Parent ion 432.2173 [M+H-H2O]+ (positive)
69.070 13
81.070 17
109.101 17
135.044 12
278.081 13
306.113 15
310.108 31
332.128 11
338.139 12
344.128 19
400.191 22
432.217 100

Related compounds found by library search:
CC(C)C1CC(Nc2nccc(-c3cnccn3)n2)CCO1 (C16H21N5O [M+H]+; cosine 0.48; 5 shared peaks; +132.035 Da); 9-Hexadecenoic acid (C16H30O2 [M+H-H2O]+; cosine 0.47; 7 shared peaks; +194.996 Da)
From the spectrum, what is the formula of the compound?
C27H31NO5
What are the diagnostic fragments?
69.070 = prenyl cation
Into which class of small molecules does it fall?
Organoheterocyclic compounds > Quinolines and derivatives > Phenylquinolines
Any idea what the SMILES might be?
COc1ccc(C2(O)c3c(ccc4c3OC(C)(CCC=C(C)C)C=C4)NC(=O)C2OC)cc1
Which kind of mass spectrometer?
Orbitrap ID-X, MSn scans merged into one pseudo-MS2
Energy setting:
stepped or merged NCE 20/30/40/60
